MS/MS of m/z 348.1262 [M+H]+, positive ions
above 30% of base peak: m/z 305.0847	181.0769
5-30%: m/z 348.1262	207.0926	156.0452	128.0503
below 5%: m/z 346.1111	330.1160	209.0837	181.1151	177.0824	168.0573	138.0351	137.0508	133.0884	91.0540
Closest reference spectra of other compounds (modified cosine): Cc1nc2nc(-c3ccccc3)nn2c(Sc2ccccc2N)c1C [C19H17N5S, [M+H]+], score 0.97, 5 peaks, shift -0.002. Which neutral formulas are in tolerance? C11H16ClF2N9 (+1.1 ppm), C13H22ClN5O2S (+1.9 ppm), C15H19F2NO6 (+2.5 ppm), C18H19ClFN3O (-3.3 ppm); 37 CHNOPSFCl formulas within 5 ppm. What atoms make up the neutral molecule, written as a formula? C18H19ClFN3O. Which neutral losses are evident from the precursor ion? H2O (water) to 330.1160. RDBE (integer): 10. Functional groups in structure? amide; aniline nitrogen; benzene ring; pyridine; piperazine; aryl fluoride; aryl chloride. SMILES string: Cc1cc(C(=O)N2CCN(c3cc(Cl)ccc3C)CC2)ncc1F. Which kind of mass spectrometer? Orbitrap ID-X. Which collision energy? 30% (normalized).
